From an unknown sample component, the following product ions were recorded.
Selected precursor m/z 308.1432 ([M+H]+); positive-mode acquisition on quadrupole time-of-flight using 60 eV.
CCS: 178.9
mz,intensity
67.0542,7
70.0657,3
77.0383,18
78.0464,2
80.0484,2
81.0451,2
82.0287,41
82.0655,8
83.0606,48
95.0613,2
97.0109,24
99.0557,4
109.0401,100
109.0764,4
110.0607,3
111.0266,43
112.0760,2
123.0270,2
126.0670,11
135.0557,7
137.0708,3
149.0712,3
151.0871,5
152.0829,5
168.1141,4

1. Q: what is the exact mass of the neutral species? 307.1354
2. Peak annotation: 111.0266 C6H7S+, 109.0401 C5H5N2O+, 97.0109 C5H5S+, 83.0606 C4H7N2+, 82.0287 C4H4NO+
3. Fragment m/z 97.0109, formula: C5H5S+
4. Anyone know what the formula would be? C15H21N3O2S
5. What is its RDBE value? 7
6. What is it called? N-[3-hydroxy-1-(thiophen-2-yl)propyl]-1-methyl-3-(propan-2-yl)-1H-pyrazole-4-carboxamide
7. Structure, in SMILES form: CC(C)c1nn(C)cc1C(=O)NC(CCO)c1cccs1
